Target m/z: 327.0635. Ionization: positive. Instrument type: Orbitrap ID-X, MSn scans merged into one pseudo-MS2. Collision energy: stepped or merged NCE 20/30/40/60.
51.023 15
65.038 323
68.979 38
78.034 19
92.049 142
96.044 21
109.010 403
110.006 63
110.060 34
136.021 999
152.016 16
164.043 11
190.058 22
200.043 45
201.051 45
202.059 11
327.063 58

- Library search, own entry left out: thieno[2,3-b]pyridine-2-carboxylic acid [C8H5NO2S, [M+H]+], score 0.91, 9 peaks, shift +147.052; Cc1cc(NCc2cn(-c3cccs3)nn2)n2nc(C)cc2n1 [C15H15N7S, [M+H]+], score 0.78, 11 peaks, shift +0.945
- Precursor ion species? [M+H]+
- What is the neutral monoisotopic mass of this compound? 326.0561
- Determine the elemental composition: C12H9F3N6S
- Any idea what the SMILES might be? FC(F)(F)c1ccnc(NCc2cn(-c3cccs3)nn2)n1
